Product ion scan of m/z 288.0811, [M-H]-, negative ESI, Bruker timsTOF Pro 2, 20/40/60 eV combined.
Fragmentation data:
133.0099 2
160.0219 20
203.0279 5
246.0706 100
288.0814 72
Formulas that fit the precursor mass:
C14H15N3O2S (-0.4 ppm), C8H14F3N3O5 (-0.6 ppm), C10H18ClF2NO4 (-3.0 ppm), C11H16FN3O3S (-4.4 ppm), C9H10F3N7O (-5.2 ppm); 39 CHNOPSFCl formulas within 10 ppm
Which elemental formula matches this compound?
C14H15N3O2S
What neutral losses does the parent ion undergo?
C2H2O (ketene) to 246.0706
Give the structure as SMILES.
CC(=O)NCCNC(=O)c1ccc(-c2cscn2)cc1
